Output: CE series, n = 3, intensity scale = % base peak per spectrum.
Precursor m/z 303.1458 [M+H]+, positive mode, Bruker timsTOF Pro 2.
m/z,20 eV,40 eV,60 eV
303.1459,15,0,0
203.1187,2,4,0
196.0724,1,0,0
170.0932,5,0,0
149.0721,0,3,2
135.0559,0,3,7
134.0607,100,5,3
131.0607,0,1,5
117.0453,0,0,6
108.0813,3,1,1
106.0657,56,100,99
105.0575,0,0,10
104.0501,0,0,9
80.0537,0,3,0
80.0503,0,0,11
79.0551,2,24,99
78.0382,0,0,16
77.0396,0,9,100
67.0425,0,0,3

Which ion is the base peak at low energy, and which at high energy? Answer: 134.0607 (C8H8NO+) and 77.0396 (C6H5+), respectively.
Which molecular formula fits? C15H18N4O3
Compound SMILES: O=C(NC1COCC1Oc1cn[nH]c1)c1[nH]ccc1C1CC1
Can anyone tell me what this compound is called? 3-cyclopropyl-N-[(3S,4S)-4-(1H-pyrazol-4-yloxy)oxolan-3-yl]-1H-pyrrole-2-carboxamide
